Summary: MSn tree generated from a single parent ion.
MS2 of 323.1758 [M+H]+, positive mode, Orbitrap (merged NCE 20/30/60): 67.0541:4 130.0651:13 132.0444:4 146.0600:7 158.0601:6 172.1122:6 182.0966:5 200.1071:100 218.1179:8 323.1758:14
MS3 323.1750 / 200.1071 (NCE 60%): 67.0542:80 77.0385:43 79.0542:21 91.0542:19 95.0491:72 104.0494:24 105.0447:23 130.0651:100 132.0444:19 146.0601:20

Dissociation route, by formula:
C20H23N2O2+, minus C7H9NO gives C13H14NO+
1. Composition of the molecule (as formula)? C20H22N2O2
2. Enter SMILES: COc1ccccc1NC(=O)c1ccccc1N=C1CCCCC1
3. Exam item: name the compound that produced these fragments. 2-(cyclohexylideneamino)-N-(2-methoxyphenyl)benzamide
